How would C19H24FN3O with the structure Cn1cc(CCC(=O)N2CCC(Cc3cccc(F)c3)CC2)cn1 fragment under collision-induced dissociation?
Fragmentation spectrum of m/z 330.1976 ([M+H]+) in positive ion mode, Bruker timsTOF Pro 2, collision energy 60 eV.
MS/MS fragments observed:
1) 194.134|0.05
2) 149.076|0.03
3) 135.061|0.07
4) 109.076|0.02
5) 109.045|0.20
6) 95.061|1.00
